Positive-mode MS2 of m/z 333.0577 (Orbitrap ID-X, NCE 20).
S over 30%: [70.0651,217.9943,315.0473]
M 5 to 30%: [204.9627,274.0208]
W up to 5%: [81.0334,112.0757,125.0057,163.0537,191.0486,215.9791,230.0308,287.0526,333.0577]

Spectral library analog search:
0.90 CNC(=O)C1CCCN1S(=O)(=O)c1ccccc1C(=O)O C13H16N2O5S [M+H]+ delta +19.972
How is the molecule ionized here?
[M+H]+
What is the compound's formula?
C12H16N2O5S2
Main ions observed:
315.0473 C12H15N2O4S2+; 217.9943 C7H8NO3S2+; 70.0651 C4H8N+
What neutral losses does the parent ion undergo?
H2O (water) to 315.0473
Compute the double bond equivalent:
6
Which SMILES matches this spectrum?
O=C(O)c1scc(C)c1S(=O)(=O)N1CCCC1C(=O)NC
